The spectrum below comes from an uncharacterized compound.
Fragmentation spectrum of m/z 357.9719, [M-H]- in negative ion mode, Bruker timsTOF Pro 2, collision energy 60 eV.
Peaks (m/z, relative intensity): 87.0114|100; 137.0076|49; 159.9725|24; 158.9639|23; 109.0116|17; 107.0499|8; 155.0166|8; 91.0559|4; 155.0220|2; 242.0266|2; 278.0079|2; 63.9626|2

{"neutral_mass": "358.9786", "precursor_ion": "C14H10Cl2NO4S-", "fragments": "159.9725 C6H4Cl2N-, 137.0076 C7H5OS-, 109.0116 C6H5S-", "formula": "C14H11Cl2NO4S", "smiles": "Cc1ccccc1S(=O)(=O)Nc1cc(Cl)c(Cl)c(C(=O)O)c1"}
